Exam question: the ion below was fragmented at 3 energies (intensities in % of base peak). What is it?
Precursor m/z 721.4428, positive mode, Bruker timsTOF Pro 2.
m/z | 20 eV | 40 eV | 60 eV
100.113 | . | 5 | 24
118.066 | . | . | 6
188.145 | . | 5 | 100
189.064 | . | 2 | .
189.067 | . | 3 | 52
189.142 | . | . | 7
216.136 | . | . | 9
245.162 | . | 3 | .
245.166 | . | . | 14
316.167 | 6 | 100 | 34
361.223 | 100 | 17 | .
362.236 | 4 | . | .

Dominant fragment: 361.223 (C19H29N4O3+) at low energy, 188.145 (C13H18N+) at high energy.
ADDUCT	[2M+H]+
FORMULA	C19H28N4O3
SMILES	CCNC(=O)NC(=O)CNC(C(=O)N1CCC(C)CC1)c1ccccc1
